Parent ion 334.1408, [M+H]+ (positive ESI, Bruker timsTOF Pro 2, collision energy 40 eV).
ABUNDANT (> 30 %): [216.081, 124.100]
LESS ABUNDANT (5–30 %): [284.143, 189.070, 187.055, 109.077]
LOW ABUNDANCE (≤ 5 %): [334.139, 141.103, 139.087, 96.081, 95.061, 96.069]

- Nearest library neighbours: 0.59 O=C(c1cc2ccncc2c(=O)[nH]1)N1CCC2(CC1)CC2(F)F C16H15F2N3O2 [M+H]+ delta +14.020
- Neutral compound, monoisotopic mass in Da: 333.1323
- Possible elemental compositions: C14H21F2N3O2S (+3.8 ppm), C16H20ClN5O (-6.3 ppm), C11H17F2N7O3 (-7.7 ppm); 52 CHNOPSFCl formulas within 10 ppm
- Which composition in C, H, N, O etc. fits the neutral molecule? C14H21F2N3O2S
- Peak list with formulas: 284.143 C13H22N3O2S+, 216.081 C8H14N3O2S+, 124.100 C7H12N2+
- Please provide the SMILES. CCn1nc(C)c(S(=O)(=O)N2CCC3(C)C(C2)C3(F)F)c1C
